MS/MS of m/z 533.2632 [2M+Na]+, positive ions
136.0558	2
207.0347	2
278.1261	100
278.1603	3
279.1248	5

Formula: C15H17N3O
Precursor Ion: C30H34N6NaO2+
Instrument: Bruker timsTOF Pro 2
Collision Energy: 40 eV
Ccs: 228.3
